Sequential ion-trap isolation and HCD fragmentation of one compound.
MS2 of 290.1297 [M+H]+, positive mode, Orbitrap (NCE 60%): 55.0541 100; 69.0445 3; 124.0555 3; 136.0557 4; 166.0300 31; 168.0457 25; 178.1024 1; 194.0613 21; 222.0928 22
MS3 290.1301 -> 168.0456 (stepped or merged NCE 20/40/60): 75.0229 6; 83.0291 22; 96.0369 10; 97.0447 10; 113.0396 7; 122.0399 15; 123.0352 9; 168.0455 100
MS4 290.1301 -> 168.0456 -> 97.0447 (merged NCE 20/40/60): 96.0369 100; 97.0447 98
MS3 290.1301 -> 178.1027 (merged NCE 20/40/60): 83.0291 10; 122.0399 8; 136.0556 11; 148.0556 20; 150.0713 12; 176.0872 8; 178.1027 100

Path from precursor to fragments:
C15H17FN3O2+ -(C7H10N2)-> C8H7FNO2+ -(C2HNO2)-> C6H6F+
C15H17FN3O2+ -(C4H4N2O2)-> C11H13FN+
Q: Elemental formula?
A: C15H16FN3O2
Q: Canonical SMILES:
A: O=C(O)c1cc(F)cc(N2CCC(n3cccn3)CC2)c1
Q: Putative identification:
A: 3-(4-(1H-PYRAZOL-1-YL)PIPERIDIN-1-YL)-5-FLUOROBENZOIC ACID
